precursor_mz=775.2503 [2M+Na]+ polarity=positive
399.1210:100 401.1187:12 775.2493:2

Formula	C18H21ClN4O3
Precursor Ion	C36H42Cl2N8NaO6+
Instrument	Bruker timsTOF Pro 2
Collision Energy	20 eV
Ccs	264.0
